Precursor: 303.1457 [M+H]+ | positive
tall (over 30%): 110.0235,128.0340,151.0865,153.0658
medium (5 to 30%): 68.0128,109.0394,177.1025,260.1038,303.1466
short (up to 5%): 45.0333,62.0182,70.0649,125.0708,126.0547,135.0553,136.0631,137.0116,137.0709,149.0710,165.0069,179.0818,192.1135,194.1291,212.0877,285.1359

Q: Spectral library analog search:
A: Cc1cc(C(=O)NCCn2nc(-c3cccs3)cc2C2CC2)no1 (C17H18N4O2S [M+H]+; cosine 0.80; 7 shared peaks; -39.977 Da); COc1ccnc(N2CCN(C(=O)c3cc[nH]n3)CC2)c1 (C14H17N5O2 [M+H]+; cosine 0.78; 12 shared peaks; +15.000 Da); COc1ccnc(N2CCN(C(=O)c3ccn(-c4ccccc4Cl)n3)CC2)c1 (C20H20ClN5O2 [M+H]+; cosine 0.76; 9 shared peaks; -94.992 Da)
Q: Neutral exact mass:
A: 302.1379
Q: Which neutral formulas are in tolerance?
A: C9H24Cl2N6O (-1.5 ppm), C15H18N4O3 (+1.8 ppm), C12H19FN4O4 (-2.0 ppm); 16 CHNOPSFCl formulas within 5 ppm
Q: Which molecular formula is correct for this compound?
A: C15H18N4O3
Q: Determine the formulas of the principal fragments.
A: 260.1038 C13H14N3O3+; 153.0658 C7H9N2O2+; 151.0865 C8H11N2O+; 110.0235 C5H4NO2+; 109.0394 C5H5N2O+
Q: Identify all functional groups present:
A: amide; methoxy; pyridine; piperazine
Q: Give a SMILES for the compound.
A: COc1ccnc(N2CCN(C(=O)c3ncoc3C)CC2)c1
Q: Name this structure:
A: 1-(4-methoxypyridin-2-yl)-4-(5-methyl-1,3-oxazole-4-carbonyl)piperazine
Q: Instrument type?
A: Orbitrap ID-X
Q: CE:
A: NCE 45%
